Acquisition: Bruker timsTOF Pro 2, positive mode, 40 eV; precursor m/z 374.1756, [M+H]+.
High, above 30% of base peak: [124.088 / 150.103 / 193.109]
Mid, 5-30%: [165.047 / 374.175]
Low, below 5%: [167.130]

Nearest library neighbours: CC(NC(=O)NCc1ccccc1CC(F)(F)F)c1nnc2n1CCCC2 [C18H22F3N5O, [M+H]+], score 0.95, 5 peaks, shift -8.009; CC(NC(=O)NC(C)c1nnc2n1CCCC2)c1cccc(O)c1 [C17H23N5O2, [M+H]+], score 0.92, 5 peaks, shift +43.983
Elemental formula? C19H24ClN5O
In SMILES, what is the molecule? CC(NC(=O)NC1CCCc2ccc(Cl)cc21)c1nnc2n1CCCC2
